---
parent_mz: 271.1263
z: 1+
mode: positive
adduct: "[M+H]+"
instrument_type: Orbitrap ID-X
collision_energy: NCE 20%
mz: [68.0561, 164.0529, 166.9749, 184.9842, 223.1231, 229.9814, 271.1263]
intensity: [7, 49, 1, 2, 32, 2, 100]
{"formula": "C16H18N2S", "precursor_ion": "C16H19N2S+", "fragments": "223.1231 C15H15N2+, 164.0529 C9H10NS+", "groups": "aniline nitrogen; thioether; benzene ring", "smiles": "CSC(=Nc1ccc(C)cc1)Nc1ccc(C)cc1"}
